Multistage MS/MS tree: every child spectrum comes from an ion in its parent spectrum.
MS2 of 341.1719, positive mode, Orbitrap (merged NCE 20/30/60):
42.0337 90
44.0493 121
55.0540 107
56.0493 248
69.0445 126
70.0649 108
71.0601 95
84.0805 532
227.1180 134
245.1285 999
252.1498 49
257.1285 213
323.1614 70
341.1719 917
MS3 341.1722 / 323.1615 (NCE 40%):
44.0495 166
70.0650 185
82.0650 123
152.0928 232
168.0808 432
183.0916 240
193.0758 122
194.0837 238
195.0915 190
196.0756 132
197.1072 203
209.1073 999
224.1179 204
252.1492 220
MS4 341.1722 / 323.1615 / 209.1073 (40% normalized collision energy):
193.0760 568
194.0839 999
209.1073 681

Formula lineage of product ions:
C17H21N6O2+, minus H2O gives C17H19N6O+, minus C3H6N4O gives C14H13N2+
Adduct	[M+H]+
Formula	C17H20N6O2
Smiles	Cn1nnc(CN2CCC(c3c[nH]c4ccc(C(=O)O)cc34)CC2)n1
